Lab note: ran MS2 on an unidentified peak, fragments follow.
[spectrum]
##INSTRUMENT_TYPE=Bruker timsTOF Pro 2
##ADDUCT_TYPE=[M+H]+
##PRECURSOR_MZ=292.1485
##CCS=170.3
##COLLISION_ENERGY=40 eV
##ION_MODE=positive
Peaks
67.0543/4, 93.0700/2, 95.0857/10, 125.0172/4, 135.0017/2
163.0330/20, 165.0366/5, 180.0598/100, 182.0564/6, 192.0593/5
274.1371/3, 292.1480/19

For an [M+H]+ ion, the uncharged species has mass 292.1485 - 1.0073 = 291.1412 Da.
A 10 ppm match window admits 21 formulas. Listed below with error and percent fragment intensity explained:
C15H21N3OS +2.4 ppm, 91%
C14H23ClFNO2 +3.7 ppm, 92%
C12H19F2N3O3 +6.1 ppm, 77%
C8H18FN9S +7.7 ppm, 77%
Rather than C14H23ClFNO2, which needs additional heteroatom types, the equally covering C15H21N3OS is selected (+2.4 ppm, RDBE 7).
Assigned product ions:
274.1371 C15H20N3S+, loss of water (H2O)
192.0593 C9H10N3S+, loss of C6H12O
180.0598 C8H10N3S+, loss of C7H12O
163.0330 C8H7N2S+, loss of C7H15NO
95.0857 C7H11+, loss of C8H11N3OS
67.0543 C5H7+, loss of C10H15N3OS
Proposed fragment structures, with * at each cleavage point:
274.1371 *CC1(CNc2nc(CC)nc3sccc23)CCCC1
192.0593 *CNc1nc(CC)nc2sccc12
180.0598 *Nc1nc(CC)nc2sccc12
163.0330 *c1nc(CC)nc2sccc12
This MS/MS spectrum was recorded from CCc1nc(NCC2(CO)CCCC2)c2ccsc2n1, which has the formula C15H21N3OS.
